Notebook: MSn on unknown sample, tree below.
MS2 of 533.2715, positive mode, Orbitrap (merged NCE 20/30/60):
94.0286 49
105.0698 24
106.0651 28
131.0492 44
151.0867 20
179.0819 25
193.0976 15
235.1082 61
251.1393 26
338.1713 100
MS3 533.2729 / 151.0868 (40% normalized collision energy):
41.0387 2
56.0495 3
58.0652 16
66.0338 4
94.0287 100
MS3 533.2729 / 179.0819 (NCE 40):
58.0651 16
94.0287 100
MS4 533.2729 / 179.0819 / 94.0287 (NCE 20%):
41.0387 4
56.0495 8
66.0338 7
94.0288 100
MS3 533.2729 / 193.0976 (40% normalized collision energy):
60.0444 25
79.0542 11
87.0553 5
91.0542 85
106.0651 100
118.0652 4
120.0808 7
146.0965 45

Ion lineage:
C25H37N6O7+, minus C17H26N4O6 gives C8H11N2O+
C25H37N6O7+, minus C16H26N4O5 gives C9H11N2O2+, minus C4H7NO gives C5H4NO+
C25H37N6O7+, minus C15H24N4O5 gives C10H13N2O2+
Q: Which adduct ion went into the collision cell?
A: [M+NH4]+
Q: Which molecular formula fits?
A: C25H33N5O7
Q: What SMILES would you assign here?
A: CCC(NC(=O)CC(NC(=O)C(CO)NC(=O)C(CC)NC(=O)c1ccc[nH]1)c1ccccc1)C(=O)O
Q: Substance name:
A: Asterinin D
Q: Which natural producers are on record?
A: Aster tataricus
